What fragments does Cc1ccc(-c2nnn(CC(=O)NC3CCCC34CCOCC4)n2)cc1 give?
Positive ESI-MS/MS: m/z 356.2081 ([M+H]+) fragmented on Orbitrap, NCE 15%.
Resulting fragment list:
S (>30%): [190.0974]
M (5-30%): [95.0854 [C7H11+] 139.1117 [C9H15O+] 163.0865 328.2017]
W (<5%): [121.1011 [C9H13+] 162.1025 356.2055]
